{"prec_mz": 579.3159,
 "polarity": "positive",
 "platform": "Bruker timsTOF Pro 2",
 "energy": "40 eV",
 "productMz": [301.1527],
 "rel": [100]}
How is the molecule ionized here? [2M+Na]+. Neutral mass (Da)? 278.1630. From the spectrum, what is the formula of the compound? C15H22N2O3. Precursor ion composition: C30H44N4NaO6+. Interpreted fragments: 301.1527 C15H22N2NaO3+.
